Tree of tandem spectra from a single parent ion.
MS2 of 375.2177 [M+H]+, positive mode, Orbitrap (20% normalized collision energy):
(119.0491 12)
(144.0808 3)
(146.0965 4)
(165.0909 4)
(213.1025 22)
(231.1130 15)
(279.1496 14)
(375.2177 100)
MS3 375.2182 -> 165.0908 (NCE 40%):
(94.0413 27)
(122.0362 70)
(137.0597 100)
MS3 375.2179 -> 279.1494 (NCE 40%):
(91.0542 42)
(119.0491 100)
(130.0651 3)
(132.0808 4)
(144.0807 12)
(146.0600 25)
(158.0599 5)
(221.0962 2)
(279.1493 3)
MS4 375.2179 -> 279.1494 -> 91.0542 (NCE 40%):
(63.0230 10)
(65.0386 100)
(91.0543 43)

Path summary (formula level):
C23H27N4O+ -(C5H8N2)-> C18H19N2O+ -(C11H12N2O)-> C7H7+
formula	C23H26N4O
smiles	Cc1cc(C)n(Cc2cccc(C(=O)N3CC(N)C(c4ccccc4)C3)c2)n1
